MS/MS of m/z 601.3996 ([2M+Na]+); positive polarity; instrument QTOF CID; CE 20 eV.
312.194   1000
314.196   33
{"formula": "C18H27NO2"}
